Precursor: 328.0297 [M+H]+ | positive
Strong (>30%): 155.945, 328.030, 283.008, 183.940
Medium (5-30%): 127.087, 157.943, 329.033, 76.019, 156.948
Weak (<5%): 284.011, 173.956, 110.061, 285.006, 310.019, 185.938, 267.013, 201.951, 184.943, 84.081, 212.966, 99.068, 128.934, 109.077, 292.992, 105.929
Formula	C12H14BrN3O3
Fragments	283.008 C11H12BrN2O2+, 183.940 C6H3BrNO+, 155.945 C5H3BrN+
Name	1-(3-bromopyridine-2-carbonyl)-3-hydroxypiperidine-3-carboxamide
Smiles	NC(=O)C1(O)CCCN(C(=O)c2ncccc2Br)C1
Instrument	Bruker timsTOF Pro 2
Collision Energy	20/40/60 eV combined
Ccs	158.8
